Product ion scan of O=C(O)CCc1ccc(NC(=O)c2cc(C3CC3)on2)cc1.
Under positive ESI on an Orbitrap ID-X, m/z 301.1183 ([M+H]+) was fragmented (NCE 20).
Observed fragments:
<peaks>
241.097 100 = C14H13N2O2+
283.108 11 = C16H15N2O3+
154.049 9
174.055 8 = C10H8NO2+
301.119 3 = C16H17N2O4+
192.065 2 = C10H10NO3+
106.065 2 = C7H8N+
</peaks>
